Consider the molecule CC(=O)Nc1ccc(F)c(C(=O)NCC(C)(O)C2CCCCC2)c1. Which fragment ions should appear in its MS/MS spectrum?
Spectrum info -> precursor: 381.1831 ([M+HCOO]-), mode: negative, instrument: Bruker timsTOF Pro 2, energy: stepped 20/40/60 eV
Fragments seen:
# +++ (> 30 %)
152.052 [C8H7FNO-],335.178 [C18H24FN2O3-]
# ++ (5–30 %)
110.040 [C6H5FN-],132.046 [C8H6NO-]
Ion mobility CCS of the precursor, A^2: 188.5
